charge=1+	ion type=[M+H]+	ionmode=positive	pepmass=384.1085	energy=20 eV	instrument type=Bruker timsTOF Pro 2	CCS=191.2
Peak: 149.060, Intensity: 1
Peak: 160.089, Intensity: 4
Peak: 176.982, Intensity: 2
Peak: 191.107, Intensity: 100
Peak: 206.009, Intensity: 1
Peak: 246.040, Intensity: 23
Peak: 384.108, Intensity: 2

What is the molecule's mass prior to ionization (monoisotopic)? 383.1003. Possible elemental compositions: C21H21NO2S2 (-0.4 ppm), C18H19F2NO4S (+2.4 ppm), C13H14FN7O6 (+5.9 ppm); 138 CHNOPSFCl formulas within 10 ppm. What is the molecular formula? C18H19F2NO4S. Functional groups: methoxy, sulfonamide, benzene ring, pyrrolidine, aryl fluoride. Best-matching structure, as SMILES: COc1ccc(C2CCCN2S(=O)(=O)c2ccc(F)c(F)c2)cc1OC.
